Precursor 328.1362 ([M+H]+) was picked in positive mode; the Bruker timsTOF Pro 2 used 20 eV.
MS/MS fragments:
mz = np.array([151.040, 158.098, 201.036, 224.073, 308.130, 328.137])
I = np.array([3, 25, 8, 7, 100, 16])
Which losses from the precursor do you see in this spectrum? FH (hydrogen fluoride) to 308.130. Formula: C16H19F2NO4. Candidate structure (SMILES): COc1cccc(C(=O)N2CCOC3(CCC3)C2)c1OC(F)F. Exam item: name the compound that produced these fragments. 8-[2-(difluoromethoxy)-3-methoxybenzoyl]-5-oxa-8-azaspiro[3.5]nonane.
